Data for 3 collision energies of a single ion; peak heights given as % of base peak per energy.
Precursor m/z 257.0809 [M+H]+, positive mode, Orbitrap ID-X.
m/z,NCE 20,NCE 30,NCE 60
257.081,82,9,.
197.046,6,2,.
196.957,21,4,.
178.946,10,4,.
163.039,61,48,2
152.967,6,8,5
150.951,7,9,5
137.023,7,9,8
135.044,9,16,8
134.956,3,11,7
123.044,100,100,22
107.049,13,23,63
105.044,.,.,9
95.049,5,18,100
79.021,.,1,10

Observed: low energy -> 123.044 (C7H7O2+) base peak; high energy -> 95.049 (C6H7O+) base peak.
Q: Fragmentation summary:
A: 163.039 C9H7O3+, 135.044 C8H7O2+, 123.044 C7H7O2+, 107.049 C7H7O+, 95.049 C6H7O+
Q: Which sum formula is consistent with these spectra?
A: C15H12O4
Q: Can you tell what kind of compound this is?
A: Isoflavans
Q: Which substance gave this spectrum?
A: s-dihydrodaidzein
Q: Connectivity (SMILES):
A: O=C1c2ccc(O)cc2OCC1c1ccc(O)cc1
